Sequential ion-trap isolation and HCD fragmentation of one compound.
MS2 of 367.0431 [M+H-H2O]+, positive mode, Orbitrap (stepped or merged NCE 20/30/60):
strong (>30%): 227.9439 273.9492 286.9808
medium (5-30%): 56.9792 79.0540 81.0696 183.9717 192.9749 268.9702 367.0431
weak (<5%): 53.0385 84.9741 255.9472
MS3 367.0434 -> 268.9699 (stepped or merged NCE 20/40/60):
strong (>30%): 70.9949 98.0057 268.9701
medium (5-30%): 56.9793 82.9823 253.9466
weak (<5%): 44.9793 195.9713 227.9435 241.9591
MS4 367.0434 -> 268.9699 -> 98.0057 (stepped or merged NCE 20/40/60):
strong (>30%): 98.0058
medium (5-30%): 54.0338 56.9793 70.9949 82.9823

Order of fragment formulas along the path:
C17H17Cl2N2OS+ -(C6H10O)-> C11H7Cl2N2S+
What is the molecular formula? C17H18Cl2N2O2S. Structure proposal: CN(CC1(O)CCCC1)C(=O)c1csc(-c2ccc(Cl)cc2Cl)n1.
